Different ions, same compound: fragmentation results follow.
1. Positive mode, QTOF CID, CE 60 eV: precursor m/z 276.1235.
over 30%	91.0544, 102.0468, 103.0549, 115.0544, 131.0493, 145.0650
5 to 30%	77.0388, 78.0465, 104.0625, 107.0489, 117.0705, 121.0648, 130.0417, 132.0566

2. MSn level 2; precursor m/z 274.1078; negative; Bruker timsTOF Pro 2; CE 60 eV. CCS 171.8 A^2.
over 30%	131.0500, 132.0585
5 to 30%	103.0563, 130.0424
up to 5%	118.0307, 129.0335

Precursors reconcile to 275.1162 from 276.1235 as [M+H]+, 275.1151 from 274.1078 as [M-H]-.
Q: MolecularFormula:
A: C15H17NO4
Q: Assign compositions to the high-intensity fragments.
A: from the [M-H]- precursor, 132.0585 C9H8O-, 131.0500 C9H7O-, 130.0424 C9H6O-, 103.0563 C8H7-
Q: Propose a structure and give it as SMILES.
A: O=C(O)C1CC(=O)N(C2CC2)C1c1ccc(OC)cc1
Q: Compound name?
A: 1-cyclopropyl-2-(4-methoxyphenyl)-5-oxopyrrolidine-3-carboxylic acid
